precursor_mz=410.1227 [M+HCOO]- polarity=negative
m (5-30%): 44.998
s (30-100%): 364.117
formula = C19H18F3NO3
smiles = CN(Cc1cccc(O)c1)C(=O)C1CC1c1ccccc1OC(F)(F)F
instrument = Orbitrap ID-X
collision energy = NCE 20
